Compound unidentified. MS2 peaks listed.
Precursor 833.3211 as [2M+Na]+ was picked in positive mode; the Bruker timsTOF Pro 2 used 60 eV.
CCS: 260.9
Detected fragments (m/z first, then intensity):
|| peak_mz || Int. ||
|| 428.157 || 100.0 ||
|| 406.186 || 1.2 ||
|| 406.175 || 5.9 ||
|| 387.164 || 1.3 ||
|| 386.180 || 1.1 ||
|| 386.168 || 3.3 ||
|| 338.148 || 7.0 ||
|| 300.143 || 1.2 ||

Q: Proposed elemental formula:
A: C21H22F3N3O2
Q: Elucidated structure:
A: O=C(C1CC1)N1CCCC(c2nc(C3(c4cccc(C(F)(F)F)c4)CC3)no2)C1
Q: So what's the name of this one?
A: 1-cyclopropanecarbonyl-3-(3-{1-[3-(trifluoromethyl)phenyl]cyclopropyl}-1,2,4-oxadiazol-5-yl)piperidine
